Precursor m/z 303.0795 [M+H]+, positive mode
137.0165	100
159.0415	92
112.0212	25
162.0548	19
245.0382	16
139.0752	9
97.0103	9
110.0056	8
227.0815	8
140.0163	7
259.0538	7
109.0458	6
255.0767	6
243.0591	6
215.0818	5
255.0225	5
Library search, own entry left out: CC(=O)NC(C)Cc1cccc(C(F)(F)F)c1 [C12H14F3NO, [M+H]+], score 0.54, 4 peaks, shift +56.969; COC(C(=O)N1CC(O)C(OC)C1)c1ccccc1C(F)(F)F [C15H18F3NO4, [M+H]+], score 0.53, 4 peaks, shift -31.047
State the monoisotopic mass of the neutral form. 302.0725
Suggest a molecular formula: C15H14N2O3S
Identify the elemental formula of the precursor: C15H15N2O3S+
Fragmentation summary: 245.0382 C12H9N2O2S+; 139.0752 C8H11O2+; 137.0165 C6H5N2S+
Functional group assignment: methoxy, aniline nitrogen, benzene ring, furan, thiazole
Please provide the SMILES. COc1ccc(Nc2nc(-c3ccoc3)cs2)c(OC)c1
Instrument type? Orbitrap ID-X
Collision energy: 60% (normalized)
